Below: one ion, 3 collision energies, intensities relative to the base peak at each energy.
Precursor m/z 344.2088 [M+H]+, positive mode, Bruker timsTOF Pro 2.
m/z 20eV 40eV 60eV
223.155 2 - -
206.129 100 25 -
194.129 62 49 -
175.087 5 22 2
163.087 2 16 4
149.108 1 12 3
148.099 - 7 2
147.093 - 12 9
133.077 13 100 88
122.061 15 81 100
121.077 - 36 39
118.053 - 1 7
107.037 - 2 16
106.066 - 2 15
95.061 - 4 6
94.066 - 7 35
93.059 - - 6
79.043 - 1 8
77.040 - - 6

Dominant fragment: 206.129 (C11H16N3O+) at low energy, 122.061 (C7H8NO+) at high energy.
Major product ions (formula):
206.129 C11H16N3O+, 194.129 C10H16N3O+, 175.087 C10H11N2O+, 163.087 C9H11N2O+, 149.108 C9H13N2+, 147.093 C9H11N2+, 133.077 C8H9N2+, 122.061 C7H8NO+
Give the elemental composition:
C18H25N5O2
Suggested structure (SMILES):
CCc1[nH]ccc1C(=O)NCC1CCC(=O)N(C)C1c1cnn(C)c1
